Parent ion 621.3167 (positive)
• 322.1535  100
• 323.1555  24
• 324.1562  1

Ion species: [2M+Na]+
Monoisotopic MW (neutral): 299.1634
Formula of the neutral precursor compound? C17H21N3O2
Q: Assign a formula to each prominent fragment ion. 322.1535 C17H21N3NaO2+
Instrument: Bruker timsTOF Pro 2
Which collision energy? 20 eV
CCS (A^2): 257.9
